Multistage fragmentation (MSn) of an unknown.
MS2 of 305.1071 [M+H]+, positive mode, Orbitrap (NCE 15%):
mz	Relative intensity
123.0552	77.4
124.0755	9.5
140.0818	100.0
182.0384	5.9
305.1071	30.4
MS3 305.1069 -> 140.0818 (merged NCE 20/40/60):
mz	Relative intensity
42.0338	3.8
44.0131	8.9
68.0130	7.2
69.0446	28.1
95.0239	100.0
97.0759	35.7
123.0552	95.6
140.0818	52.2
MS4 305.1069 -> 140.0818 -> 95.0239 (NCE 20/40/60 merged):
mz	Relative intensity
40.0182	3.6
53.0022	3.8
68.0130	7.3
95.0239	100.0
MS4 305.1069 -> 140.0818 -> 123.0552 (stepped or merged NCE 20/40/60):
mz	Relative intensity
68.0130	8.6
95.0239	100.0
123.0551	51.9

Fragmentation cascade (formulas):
C14H17N4O2S+ -(C8H7NOS)-> C6H10N3O+ -(C2H7N)-> C4H3N2O+
C14H17N4O2S+ -(C8H7NOS)-> C6H10N3O+ -(H3N)-> C6H7N2O+
Question: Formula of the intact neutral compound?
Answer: C14H16N4O2S
Question: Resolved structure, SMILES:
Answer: CCn1cc(C(=O)NC(=S)Nc2cccc(OC)c2)cn1
Question: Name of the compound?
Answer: 1-ethyl-N-[(3-methoxyphenyl)carbamothioyl]-1H-pyrazole-4-carboxamide
